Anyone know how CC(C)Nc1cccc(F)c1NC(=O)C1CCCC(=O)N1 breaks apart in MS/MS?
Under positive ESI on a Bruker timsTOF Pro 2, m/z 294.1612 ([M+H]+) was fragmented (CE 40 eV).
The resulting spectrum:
30-100%: m/z 98.060 [C5H8NO+], 127.067 [C6H8FN2+]
5-30%: m/z 217.078 [C12H10FN2O+], 137.051 [C7H6FN2+], 189.083 [C11H10FN2+], 70.066 [C4H8N+], 175.067 [C10H8FN2+]
0-5%: m/z 110.041 [C6H5FN+], 107.061 [C6H7N2+], 187.067 [C11H8FN2+], 169.113 [C9H14FN2+], 234.106 [C12H13FN3O+], 179.098 [C10H12FN2+]
CCS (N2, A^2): 167.2
